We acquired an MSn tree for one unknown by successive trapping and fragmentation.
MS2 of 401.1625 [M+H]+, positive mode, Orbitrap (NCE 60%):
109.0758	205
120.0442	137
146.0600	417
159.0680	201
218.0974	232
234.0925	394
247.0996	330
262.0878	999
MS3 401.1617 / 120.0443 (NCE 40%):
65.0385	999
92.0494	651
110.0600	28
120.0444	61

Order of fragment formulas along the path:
C23H21N4O3+, minus C16H15N3O2 gives C7H6NO+
Which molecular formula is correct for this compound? C23H20N4O3
What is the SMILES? Cc1ccnc(NC(c2ccccc2[N+](=O)[O-])c2ccc3ccc(C)nc3c2O)c1
Name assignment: BoNT-IN-1
